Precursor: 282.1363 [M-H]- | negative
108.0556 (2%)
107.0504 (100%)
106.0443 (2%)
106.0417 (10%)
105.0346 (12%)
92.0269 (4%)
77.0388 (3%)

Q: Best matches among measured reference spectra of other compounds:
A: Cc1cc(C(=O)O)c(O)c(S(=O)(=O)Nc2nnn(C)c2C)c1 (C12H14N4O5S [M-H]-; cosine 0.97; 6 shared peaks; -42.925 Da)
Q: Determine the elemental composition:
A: C15H17N5O
Q: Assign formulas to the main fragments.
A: 107.0504 C7H7O-, 105.0346 C7H5O-, 77.0388 C6H5-
Q: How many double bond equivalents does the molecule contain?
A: 10
Q: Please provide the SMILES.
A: Cc1ccc(OCCNc2cc(C)nc3ncnn23)cc1
Q: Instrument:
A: Bruker timsTOF Pro 2
Q: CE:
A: 60 eV
Q: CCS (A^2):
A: 174.9
